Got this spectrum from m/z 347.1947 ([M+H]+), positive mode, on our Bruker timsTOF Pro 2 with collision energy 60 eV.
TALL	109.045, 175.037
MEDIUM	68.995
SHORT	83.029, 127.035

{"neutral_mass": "346.1868", "precursor_ion": "C17H26F3N2O2+", "fragments": "175.037 C8H6F3O+; 68.995 CF3+", "formula": "C17H25F3N2O2", "rdbe": "5", "groups": "alcohol; secondary amine; tertiary amine; benzene ring; piperidine; trifluoromethyl", "smiles": "CC(C)NC1(CO)CCN(Cc2ccc(OC(F)(F)F)cc2)CC1", "name": "{4-[(propan-2-yl)amino]-1-{[4-(trifluoromethoxy)phenyl]methyl}piperidin-4-yl}methanol"}
